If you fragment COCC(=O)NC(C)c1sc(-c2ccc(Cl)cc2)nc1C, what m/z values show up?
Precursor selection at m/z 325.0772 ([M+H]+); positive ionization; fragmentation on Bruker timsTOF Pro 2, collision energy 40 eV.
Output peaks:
210.015, 1.00 <C10H9ClNS+>;
236.031, 0.75 <C12H11ClNS+>;
154.973, 0.18;
99.027, 0.09;
138.011, 0.08;
263.042, 0.06 <C13H12ClN2S+>;
325.079, 0.04 <C15H18ClN2O2S+>;
265.057, 0.03 <C13H14ClN2S+>;
73.012, 0.02
